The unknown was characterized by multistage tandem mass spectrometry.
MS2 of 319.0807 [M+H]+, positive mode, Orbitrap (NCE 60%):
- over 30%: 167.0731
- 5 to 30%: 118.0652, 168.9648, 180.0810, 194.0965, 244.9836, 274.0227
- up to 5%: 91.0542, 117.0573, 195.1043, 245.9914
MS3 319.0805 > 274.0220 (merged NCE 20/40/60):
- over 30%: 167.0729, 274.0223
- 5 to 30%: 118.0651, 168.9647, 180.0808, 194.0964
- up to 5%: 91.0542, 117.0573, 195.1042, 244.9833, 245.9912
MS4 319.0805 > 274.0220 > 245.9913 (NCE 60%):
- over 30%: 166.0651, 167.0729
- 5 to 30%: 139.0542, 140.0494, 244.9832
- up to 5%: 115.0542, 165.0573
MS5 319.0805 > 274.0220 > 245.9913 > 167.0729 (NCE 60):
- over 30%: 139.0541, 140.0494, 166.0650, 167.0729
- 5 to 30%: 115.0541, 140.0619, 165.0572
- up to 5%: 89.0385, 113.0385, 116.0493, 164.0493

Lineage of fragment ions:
C16H20BrN2+ -(C2H7N)-> C14H13BrN+ -(C2H4)-> C12H9BrN+ -(Br)-> C12H9N+
Q: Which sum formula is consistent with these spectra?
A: C16H19BrN2
Q: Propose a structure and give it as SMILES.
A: CN(C)CCC(c1ccc(Br)cc1)c1ccccn1
Q: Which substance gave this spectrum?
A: Brompheniramine
